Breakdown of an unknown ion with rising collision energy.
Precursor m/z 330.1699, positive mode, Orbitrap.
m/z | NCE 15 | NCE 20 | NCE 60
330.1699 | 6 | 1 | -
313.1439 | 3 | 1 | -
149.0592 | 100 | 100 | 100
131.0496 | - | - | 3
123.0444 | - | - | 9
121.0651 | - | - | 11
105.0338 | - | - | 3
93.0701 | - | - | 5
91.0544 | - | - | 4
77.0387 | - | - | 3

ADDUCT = [M+H]+
FORMULA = C19H23NO4
SMILES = O1CCOc2ccc(CNCCc3ccc(OC)c(OC)c3)cc21
